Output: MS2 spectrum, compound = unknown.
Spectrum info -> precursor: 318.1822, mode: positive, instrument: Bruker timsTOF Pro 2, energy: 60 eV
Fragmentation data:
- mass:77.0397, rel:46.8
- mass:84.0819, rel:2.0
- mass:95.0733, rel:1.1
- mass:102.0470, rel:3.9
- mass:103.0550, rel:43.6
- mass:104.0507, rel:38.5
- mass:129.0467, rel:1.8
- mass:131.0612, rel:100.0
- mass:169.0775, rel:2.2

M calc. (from [M+H]+): 318.1822 - 1.0073 = 317.1749 Da
Taking C17H23N3O3 from the 23 candidates at 10 ppm (+3.1 ppm error, RDBE 8).
Diagnostic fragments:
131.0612 C8H7N2+, loss of C9H17NO3
104.0507 C7H6N+, loss of C10H18N2O3
77.0397 C6H5+, loss of C11H19N3O3; phenyl
Rough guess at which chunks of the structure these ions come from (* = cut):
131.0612 *Cn1ncc2ccccc21
Compound: 2-(1H-indazol-1-yl)-1-[6-(methoxymethyl)-2,2-dimethylmorpholin-4-yl]ethan-1-one. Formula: C17H23N3O3. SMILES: C1(C)(C)CN(C(=O)Cn2ncc3ccccc32)CC(COC)O1.
